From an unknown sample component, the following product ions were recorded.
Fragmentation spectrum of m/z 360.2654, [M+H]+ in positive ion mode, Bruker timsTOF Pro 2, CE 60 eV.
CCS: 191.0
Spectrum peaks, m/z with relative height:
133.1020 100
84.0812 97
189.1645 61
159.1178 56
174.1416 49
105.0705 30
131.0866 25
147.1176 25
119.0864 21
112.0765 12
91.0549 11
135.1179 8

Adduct [M+H]+ -> M = 360.2654 - 1.0073 = 359.2581 Da
Candidates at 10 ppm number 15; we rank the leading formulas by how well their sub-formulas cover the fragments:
C21H33N3O2 +2.4 ppm, 100%
C26H33N -8.8 ppm, 98%
C17H29N9 +9.8 ppm, 98%
On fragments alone C21H33N3O2 and C26H33N are a draw. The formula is C21H33N3O2 (+2.4 ppm, RDBE 7).
What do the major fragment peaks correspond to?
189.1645 C14H21+, loss of C7H13N3O2
174.1416 C13H18+, loss of C8H16N3O2
159.1178 C12H15+, loss of C9H19N3O2
147.1176 C11H15+, loss of C10H19N3O2
133.1020 C10H13+, loss of C11H21N3O2
131.0866 C10H11+, loss of C11H23N3O2
119.0864 C9H11+, loss of C12H23N3O2
105.0705 C8H9+, loss of C13H25N3O2
84.0812 C5H10N+, loss of C16H24N2O2; tetrahydropyridinium (piperidine type)
Explained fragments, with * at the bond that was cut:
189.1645 *CCc1c(C)cc(C(C)(C)C)cc1C
174.1416 *Cc1c(C)cc(C(C)(C)C)cc1C
159.1178 *c1c(C)cc(C(C)(C)C)cc1C
133.1020 *CCc1c(C)cc(*)cc1C
Solution: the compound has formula C21H33N3O2 and SMILES Cc1cc(C(C)(C)C)cc(C)c1CCNC(=O)C1CCN(C(N)=O)CC1.
